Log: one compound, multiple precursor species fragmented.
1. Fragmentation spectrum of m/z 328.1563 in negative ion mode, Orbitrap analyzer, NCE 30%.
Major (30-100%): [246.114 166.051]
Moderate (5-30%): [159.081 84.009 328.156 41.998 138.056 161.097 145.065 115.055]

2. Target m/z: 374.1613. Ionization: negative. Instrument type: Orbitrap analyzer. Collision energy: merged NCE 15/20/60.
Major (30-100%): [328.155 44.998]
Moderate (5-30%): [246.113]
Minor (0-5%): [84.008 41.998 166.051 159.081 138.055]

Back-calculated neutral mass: 329.1636 from 328.1563 as [M-H]-, 329.1631 from 374.1613 as [M+HCOO]-.
Molecular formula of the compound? C19H23NO4. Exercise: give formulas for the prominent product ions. from the [M-H]- precursor, 246.114 C14H16NO3-, 166.051 C8H8NO3-, 159.081 C11H11O-, 84.009 C3H2NO2-, 41.998 CNO-. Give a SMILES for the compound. Cc1ccc(C(O)CNC(=O)C2(c3ccccc3)CCOCC2)o1.
